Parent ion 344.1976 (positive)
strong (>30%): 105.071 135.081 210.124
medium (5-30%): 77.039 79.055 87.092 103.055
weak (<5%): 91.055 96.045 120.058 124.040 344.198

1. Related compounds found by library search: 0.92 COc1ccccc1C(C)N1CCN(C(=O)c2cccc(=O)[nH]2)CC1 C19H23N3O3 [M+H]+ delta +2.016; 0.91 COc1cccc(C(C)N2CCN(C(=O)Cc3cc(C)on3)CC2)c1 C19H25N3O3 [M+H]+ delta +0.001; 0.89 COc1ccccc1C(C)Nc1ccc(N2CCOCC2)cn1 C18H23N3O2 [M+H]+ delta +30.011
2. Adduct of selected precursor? [M+H]+
3. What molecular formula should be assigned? C19H25N3O3
4. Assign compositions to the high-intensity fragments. 210.124 C10H16N3O2+; 135.081 C9H11O+; 105.071 C8H9+
5. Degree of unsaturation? 9
6. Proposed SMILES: COc1ccccc1C(C)N1CCN(C(=O)Cc2cc(C)on2)CC1
7. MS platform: Bruker timsTOF Pro 2
8. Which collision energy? stepped 20/40/60 eV
9. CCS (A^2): 177.6
